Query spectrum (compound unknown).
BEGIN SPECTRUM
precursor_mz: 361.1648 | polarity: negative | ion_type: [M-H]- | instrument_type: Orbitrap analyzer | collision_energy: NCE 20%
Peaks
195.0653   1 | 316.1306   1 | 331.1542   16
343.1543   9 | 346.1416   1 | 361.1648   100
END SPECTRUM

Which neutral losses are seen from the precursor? H2O (water) to 343.1543; CH2O (formaldehyde) to 331.1542. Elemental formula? C20H26O6. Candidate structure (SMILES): COc1cc(CC(CO)c2cc(CCCO)cc(OC)c2O)ccc1O. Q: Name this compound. Tetrahydrodehydrodiconiferyl alcohol.
